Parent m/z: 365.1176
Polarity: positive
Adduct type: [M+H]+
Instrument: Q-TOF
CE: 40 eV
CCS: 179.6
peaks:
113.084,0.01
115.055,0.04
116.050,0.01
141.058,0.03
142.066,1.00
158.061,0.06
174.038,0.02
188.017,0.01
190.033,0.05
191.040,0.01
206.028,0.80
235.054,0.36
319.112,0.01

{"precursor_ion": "C17H21N2O5S+", "fragments": "235.054 C11H11N2O2S+, 206.028 C10H8NO2S+, 190.033 C10H8NOS+, 142.066 C10H8N+", "formula": "C17H20N2O5S", "rdbe": "9", "smiles": "Cc1ccc2cccnc2c1S(=O)(=O)NCC1(C(=O)O)CCOCC1"}
